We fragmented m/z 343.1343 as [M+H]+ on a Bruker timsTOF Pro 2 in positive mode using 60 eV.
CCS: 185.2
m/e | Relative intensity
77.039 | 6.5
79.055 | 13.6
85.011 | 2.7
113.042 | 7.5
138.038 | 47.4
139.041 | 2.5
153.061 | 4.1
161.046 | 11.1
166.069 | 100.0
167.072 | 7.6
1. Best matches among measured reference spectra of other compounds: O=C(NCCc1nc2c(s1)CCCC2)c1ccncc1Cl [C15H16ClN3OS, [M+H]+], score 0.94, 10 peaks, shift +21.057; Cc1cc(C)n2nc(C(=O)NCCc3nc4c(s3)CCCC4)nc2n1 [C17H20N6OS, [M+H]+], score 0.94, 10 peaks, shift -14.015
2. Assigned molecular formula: C16H18N6OS
3. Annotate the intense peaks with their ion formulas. 166.069 C9H12NS+; 161.046 C7H5N4O+; 138.038 C7H8NS+
4. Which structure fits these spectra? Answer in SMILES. Cc1ccnc2nc(C(=O)NCCc3nc4c(s3)CCCC4)nn12
